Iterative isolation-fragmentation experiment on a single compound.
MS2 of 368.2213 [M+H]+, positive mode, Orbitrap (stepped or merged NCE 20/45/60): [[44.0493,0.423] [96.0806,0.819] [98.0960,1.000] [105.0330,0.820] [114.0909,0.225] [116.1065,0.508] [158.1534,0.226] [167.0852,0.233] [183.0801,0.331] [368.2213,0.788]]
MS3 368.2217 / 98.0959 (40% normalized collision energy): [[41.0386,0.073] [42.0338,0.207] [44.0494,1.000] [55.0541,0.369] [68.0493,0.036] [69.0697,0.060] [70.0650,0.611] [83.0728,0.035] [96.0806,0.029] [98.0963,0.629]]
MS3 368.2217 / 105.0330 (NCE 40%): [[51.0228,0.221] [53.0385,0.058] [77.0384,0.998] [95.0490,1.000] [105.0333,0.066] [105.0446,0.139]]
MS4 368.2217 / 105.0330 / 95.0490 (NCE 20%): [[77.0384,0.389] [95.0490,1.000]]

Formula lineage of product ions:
C23H30NO3+, minus C17H18O3 gives C6H12N+
1. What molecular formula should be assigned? C23H29NO3
2. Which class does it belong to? Diphenylmethanes
3. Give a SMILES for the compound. CCCOC(C(=O)OC1CCN(C)CC1)(c1ccccc1)c1ccccc1
4. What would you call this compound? Propiverine
